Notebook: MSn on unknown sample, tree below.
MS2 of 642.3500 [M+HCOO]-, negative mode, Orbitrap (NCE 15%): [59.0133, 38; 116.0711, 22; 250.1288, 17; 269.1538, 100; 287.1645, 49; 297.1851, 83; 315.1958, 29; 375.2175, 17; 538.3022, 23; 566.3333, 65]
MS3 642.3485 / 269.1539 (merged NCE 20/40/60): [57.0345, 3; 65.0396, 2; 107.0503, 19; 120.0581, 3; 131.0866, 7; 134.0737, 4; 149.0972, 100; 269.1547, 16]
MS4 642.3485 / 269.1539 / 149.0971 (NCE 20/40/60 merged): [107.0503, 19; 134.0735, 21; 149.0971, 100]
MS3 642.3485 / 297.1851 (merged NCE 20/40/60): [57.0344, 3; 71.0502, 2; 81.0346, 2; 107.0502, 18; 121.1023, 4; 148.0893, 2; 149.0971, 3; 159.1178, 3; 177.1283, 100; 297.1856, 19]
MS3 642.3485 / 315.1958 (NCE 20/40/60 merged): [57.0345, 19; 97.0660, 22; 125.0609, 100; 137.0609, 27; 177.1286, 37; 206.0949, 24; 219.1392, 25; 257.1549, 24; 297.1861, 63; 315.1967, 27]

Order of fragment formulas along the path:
C32H52NO12-, minus C12H25NO9 gives C20H27O3-
FORMULA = C31H51NO10
SMILES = CCC1OC(=O)CC(O)C(C)C(OC2OC(C)C(O)C(N(C)C)C2O)C(CC=O)CC(C)C(=O)C=CC(C)=CC1CO
NAME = Mycaminosyltylonolide
